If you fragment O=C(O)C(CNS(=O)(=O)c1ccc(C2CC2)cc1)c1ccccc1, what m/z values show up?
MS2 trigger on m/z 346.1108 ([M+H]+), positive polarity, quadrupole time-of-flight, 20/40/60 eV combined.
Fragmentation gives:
251.139, 1.00
119.049, 0.84
206.082, 0.71
162.092, 0.55
91.055, 0.44
179.118, 0.38
134.061, 0.08
97.101, 0.06
Ion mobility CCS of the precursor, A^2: 266.4
